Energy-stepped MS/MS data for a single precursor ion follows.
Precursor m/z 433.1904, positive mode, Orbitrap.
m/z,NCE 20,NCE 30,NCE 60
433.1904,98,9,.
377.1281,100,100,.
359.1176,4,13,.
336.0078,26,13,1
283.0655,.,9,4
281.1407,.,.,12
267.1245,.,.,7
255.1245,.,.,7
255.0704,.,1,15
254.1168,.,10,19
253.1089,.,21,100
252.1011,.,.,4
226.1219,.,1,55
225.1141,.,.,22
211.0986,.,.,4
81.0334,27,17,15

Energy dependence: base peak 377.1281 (C17H21N4O4S+) at low CE -> 253.1089 (C14H13N4O+) at high CE.
Which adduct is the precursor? [M+H]+
Can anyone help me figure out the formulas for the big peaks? 377.1281 C17H21N4O4S+, 359.1176 C17H19N4O3S+, 281.1407 C16H17N4O+, 255.0704 C13H11N4S+, 253.1089 C14H13N4O+, 225.1141 C13H13N4+
State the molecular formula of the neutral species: C21H28N4O4S
Structure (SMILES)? COCCOc1cc2nccc(Nc3n[nH]c(C)c3C)c2cc1S(=O)(=O)C(C)(C)C
Identify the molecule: RIP2 kinase inhibitor 2
